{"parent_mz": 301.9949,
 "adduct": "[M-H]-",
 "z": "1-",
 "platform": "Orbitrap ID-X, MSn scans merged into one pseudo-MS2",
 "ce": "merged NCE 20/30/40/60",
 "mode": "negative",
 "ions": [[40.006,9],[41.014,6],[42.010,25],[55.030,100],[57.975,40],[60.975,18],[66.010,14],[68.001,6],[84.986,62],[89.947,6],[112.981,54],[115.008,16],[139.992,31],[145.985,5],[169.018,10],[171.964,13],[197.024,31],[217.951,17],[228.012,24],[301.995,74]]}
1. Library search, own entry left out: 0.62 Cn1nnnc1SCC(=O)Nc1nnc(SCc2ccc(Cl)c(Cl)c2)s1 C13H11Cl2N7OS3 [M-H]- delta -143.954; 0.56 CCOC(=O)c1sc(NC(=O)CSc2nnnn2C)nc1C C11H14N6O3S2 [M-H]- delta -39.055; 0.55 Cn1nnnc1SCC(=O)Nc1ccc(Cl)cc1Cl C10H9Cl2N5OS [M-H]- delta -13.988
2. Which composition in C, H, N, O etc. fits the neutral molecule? C7H9N7OS3
3. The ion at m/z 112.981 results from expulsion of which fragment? C4H7N5S2
4. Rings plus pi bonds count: 7
5. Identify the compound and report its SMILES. CSc1nnc(NC(=O)CSc2nnnn2C)s1
